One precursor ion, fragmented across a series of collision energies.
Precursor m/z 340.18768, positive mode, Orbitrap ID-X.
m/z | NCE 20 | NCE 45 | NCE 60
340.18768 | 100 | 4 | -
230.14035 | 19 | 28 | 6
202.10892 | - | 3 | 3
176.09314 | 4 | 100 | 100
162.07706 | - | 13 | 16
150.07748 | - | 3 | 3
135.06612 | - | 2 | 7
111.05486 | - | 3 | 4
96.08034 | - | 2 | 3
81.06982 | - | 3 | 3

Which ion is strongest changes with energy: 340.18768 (C17H22N7O+) at the low end, 176.09314 (C8H10N5+) at the high end.
{"adduct": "[M+H]+", "fragments": "230.14035 C12H16N5+, 176.09314 C8H10N5+, 162.07706 C7H8N5+", "formula": "C17H21N7O", "smiles": "n1nc(C)n2nc(N3CCCC(COc4ncc(C)cn4)C3)ccc12"}
